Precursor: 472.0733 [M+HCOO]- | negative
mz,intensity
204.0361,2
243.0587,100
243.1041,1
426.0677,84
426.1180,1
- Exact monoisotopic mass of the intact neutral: 427.0757
- Which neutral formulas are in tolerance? C13H13F4N5O7 (0.0 ppm), C21H18ClN3O3S (-1.5 ppm), C21H15ClF5NO (-2.7 ppm), C15H21F3N3O2PS2 (-3.3 ppm), C19H17ClF3N3OS (+4.2 ppm); 130 CHNOPSFCl formulas within 5 ppm
- Determine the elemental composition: C21H18ClN3O3S
- Proposed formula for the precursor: C22H19ClN3O5S-
- Proposed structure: COc1ccc(-c2cn3c(CC(=O)Nc4ccc(OC)c(Cl)c4)csc3n2)cc1
- Which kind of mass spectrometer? Orbitrap ID-X
- CE: 20% (normalized)
